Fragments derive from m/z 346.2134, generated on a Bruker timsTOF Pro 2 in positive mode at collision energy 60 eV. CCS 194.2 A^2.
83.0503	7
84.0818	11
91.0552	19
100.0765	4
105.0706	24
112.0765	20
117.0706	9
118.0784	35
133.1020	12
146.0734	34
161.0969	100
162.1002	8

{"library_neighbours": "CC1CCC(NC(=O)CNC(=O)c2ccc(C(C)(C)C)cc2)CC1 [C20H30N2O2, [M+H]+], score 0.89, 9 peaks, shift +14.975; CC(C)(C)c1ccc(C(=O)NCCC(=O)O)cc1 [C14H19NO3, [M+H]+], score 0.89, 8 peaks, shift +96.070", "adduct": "[M+H]+", "neutral_mass": "345.2052", "formula": "C19H27N3O3", "precursor_ion": "C19H28N3O3+", "smiles": "O=C(NCC(=O)N1CC(C)C(C(N)=O)C1)c1ccc(C(C)(C)C)cc1", "name": "(3S,4S)-1-{2-[(4-tert-butylphenyl)formamido]acetyl}-4-methylpyrrolidine-3-carboxamide"}
